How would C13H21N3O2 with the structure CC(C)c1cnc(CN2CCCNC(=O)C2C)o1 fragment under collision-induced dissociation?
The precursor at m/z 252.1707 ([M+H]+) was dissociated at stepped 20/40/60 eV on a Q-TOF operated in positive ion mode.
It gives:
113.108(100)
167.118(68)
124.076(56)
224.176(36)
181.134(20)
70.066(16)
141.103(15)
84.081(12)
82.065(11)
96.081(7)
252.171(6)
94.066(6)
CCS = 158.0
